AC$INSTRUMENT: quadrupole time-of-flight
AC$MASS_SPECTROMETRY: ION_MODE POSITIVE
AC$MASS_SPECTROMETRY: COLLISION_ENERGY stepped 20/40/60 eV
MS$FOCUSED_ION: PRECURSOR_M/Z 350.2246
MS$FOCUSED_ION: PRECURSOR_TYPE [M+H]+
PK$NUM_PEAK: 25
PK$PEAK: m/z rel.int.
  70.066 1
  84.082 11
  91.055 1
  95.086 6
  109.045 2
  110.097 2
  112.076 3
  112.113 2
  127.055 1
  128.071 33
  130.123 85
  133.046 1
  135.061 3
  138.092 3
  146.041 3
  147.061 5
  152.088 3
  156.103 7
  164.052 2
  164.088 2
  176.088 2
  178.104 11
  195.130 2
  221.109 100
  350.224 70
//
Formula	C19H28FN3O2
Smiles	c1(F)ccc(C2C(NC(=O)N3CCCCC3CCO)CCN2C)cc1
